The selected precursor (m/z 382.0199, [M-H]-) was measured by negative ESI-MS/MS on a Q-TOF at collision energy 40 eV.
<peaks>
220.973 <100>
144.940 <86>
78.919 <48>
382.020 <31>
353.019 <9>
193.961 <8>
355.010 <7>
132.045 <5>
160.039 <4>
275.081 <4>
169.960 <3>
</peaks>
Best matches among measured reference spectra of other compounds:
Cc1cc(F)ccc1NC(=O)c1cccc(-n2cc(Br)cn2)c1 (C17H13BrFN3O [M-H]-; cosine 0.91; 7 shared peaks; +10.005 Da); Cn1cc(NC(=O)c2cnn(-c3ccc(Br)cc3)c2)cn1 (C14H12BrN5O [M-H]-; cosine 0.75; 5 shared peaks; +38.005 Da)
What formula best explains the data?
C18H14BrN3O2
Do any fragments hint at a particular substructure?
78.919 = bromide
Proposed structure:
O=C(Nc1ccc2c(c1)COC2)c1cccc(-n2cc(Br)cn2)c1
